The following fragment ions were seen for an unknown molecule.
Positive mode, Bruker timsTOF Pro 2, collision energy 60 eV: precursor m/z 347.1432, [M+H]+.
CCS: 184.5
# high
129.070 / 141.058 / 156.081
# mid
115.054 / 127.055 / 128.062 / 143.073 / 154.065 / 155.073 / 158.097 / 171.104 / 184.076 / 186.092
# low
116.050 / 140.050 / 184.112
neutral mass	346.1351
precursor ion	C18H23N2O3S+
formula	C18H22N2O3S
groups	amide, benzene ring, pyridine
smiles	Cc1ccc2cc(C(=O)N3CCS(=O)(=O)C(C)C3C)c(C)nc2c1
